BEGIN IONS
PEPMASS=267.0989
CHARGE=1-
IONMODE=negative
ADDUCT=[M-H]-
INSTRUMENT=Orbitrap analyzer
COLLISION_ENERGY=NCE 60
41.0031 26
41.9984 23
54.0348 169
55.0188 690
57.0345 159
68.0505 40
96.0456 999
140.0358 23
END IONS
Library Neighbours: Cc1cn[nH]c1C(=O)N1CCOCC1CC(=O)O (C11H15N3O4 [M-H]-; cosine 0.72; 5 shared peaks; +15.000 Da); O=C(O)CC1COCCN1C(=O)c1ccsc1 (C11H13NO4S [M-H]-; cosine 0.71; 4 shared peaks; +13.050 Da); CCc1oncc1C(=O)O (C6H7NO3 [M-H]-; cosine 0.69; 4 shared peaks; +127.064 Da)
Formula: C12H16N2O5
Fragments: 96.0456 C5H6NO-; 68.0505 C4H6N-; 57.0345 C3H5O-; 55.0188 C3H3O-; 54.0348 C3H4N-
Smiles: Cc1nc(C)c(C(=O)N2CCOCC2CC(=O)O)o1
